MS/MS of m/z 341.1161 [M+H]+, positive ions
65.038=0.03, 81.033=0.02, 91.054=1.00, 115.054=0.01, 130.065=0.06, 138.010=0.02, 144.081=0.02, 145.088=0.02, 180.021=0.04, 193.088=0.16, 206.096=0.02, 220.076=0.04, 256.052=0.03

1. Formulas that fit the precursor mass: C14H22ClFO6 (-0.2 ppm), C18H17ClN4O (-0.8 ppm), C15H26ClFOS2 (-2.8 ppm); 40 CHNOPSFCl formulas within 5 ppm
2. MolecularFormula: C18H17ClN4O
3. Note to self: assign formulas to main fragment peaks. 130.065 C9H8N+, 91.054 C7H7+
4. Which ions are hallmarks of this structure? 91.054 = benzyl/tropylium
5. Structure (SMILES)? CCN(Cc1ccccc1)C(=O)c1cn(-c2ccccc2Cl)nn1
6. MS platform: Orbitrap ID-X
7. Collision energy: 60% (normalized)
